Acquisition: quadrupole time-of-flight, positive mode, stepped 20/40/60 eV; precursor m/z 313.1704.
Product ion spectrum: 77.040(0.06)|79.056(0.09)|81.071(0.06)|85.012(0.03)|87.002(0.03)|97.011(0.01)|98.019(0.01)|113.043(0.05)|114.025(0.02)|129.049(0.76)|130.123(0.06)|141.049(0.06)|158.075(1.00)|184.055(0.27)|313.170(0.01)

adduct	[M+H]+
formula	C14H24N4O2S
name	3-{[1-(methoxymethyl)cyclobutyl]methyl}-1-{[5-(propan-2-yl)-1,3,4-thiadiazol-2-yl]methyl}urea
smiles	COCC1(CNC(=O)NCc2nnc(C(C)C)s2)CCC1
